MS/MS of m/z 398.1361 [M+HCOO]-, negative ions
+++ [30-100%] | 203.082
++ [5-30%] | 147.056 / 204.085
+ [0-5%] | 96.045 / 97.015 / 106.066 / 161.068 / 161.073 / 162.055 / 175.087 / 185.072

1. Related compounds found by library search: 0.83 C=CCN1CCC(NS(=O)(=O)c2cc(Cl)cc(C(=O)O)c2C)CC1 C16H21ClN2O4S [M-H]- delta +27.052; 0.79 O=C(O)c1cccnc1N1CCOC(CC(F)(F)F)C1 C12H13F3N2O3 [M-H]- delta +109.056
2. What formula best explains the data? C19H19N3O4
3. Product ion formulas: 203.082 C11H11N2O2-, 185.072 C11H9N2O-, 161.073 C9H9N2O-, 147.056 C8H7N2O-
4. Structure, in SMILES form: CC(NC(=O)C1CC(=O)N(c2ccc3c(c2)OCO3)C1)c1ccccn1
5. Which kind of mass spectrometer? Bruker timsTOF Pro 2
6. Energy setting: 40 eV
7. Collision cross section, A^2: 200.8
